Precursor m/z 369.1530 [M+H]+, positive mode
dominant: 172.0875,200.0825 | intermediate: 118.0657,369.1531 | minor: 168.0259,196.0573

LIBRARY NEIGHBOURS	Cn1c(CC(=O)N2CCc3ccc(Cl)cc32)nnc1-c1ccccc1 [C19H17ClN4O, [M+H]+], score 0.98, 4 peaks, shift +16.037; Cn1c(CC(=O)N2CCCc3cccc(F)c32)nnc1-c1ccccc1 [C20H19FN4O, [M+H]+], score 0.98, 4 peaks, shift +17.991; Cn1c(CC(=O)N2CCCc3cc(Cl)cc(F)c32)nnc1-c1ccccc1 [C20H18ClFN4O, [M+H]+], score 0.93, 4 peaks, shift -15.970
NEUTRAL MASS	368.1449
FORMULA	C20H18F2N4O
FRAGMENTS	200.0825 C11H10N3O+
SMILES	c12cc(F)c(F)cc1N(C(=O)Cc1nnc(-c3ccccc3)n1C)CCC2
NAME	1-(6,7-difluoro-1,2,3,4-tetrahydroquinolin-1-yl)-2-(4-methyl-5-phenyl-4H-1,2,4-triazol-3-yl)ethan-1-one
INSTRUMENT	Bruker timsTOF Pro 2
COLLISION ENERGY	40 eV
CCS	190.3
